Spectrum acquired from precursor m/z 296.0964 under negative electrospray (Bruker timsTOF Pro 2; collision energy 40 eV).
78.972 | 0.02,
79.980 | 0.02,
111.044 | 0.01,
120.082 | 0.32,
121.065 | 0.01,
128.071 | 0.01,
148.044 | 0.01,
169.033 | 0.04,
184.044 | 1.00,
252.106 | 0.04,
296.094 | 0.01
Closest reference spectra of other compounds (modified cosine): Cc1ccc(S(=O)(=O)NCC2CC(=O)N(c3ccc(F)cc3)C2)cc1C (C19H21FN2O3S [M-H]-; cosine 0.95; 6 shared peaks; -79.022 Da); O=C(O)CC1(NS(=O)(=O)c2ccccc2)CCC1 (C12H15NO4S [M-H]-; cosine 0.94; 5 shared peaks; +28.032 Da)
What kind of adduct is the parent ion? [M-H]-
Monoisotopic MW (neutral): 297.1035
Formula: C14H19NO4S
Neutral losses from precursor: CO2 (carbon dioxide) to 252.106
Annotated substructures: carboxylic acid; sulfonamide; benzene ring
SMILES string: Cc1ccc(S(=O)(=O)NC2CCC(C(=O)O)C2)cc1C
